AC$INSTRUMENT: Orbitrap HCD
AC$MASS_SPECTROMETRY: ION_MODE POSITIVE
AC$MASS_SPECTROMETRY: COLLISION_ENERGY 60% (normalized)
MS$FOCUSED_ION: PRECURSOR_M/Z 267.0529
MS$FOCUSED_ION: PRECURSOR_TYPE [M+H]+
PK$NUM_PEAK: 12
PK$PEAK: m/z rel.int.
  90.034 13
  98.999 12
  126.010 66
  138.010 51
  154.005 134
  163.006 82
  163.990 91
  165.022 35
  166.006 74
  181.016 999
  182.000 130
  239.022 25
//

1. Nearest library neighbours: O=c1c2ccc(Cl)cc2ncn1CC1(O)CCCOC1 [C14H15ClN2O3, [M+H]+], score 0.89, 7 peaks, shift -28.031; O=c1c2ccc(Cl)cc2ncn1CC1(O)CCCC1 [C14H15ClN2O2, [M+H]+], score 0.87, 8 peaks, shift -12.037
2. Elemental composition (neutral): C12H11ClN2O3
3. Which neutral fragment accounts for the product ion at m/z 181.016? C4H6O2
4. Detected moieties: ester, benzene ring, pyrimidine, aryl chloride
5. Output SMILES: CCOC(=O)Cn1cnc2cc(Cl)ccc2c1=O
6. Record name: ethyl 2-(7-chloro-4-oxo-3,4-dihydroquinazolin-3-yl)acetate
